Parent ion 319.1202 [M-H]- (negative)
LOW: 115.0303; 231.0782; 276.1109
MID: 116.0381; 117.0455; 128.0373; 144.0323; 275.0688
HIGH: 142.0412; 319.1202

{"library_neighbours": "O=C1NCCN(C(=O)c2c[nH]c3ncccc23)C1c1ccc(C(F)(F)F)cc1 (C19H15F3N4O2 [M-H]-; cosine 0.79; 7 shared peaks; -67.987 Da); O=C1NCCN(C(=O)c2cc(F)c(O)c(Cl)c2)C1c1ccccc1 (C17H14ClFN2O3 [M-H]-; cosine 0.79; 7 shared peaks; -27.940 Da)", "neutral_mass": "320.1273", "formula": "C18H16N4O2", "smiles": "O=C1NCCN(C(=O)c2c[nH]c3ncccc23)C1c1ccccc1", "name": "3-phenyl-4-{1H-pyrrolo[2,3-b]pyridine-3-carbonyl}piperazin-2-one", "instrument": "Bruker timsTOF Pro 2", "collision_energy": "stepped 20/40/60 eV", "ccs": "178.3"}
